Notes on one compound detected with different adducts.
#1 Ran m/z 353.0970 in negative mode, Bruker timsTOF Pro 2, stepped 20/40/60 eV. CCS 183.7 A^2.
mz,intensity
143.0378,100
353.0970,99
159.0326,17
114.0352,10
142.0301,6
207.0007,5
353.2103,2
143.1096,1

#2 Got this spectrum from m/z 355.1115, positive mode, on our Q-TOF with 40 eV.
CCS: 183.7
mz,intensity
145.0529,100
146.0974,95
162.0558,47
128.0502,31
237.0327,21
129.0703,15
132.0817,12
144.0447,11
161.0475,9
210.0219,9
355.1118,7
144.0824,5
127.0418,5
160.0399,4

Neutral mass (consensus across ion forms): 354.1043 from 353.0970 as [M-H]-, 354.1042 from 355.1115 as [M+H]+
Formula	C19H18N2O3S
Fragments	from the [M+H]+ precursor, 237.0327 C10H9N2O3S+, 146.0974 C10H12N+, 145.0529 C9H7NO+, 129.0703 C10H9+, 128.0502 C9H6N+
Smiles	CC1c2ccccc2CCN1S(=O)(=O)c1ccc2[nH]c(=O)ccc2c1
